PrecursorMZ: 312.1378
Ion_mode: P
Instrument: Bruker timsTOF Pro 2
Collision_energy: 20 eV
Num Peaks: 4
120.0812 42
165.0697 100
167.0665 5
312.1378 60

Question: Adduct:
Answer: [M+H]+
Question: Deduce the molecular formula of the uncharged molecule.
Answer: C14H21N3O3S
Question: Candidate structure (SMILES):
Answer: CS(=O)(=O)NC1CCN(C(=O)C(N)Cc2ccccc2)C1
Question: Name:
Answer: N-[1-(2-amino-3-phenylpropanoyl)pyrrolidin-3-yl]methanesulfonamide
